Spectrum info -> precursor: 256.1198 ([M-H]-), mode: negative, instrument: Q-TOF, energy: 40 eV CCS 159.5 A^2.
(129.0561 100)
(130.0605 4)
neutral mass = 257.1263
candidate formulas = C13H23NS2 (-0.4 ppm), C9H20FNO6 (-1.5 ppm), C12H19NO5 (+2.9 ppm), C7H20ClN5O3 (+6.3 ppm); 11 CHNOPSFCl formulas within 10 ppm
formula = C12H19NO5
fragments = 129.0561 C6H9O3-
smiles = C1COC(CC(=O)O)CN1C(=O)C1CC1OCC
